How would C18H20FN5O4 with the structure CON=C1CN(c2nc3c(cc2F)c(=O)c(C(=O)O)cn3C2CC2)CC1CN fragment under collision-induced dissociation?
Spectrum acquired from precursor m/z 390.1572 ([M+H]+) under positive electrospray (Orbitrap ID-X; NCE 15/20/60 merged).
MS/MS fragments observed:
56.0492 66
83.0602 88
95.0602 46
204.0567 17
217.1011 17
232.0884 31
244.0761 17
264.0782 42
265.1086 20
276.0784 90
285.1151 27
313.1341 22
329.1048 33
330.1125 25
358.1308 19
390.1576 100
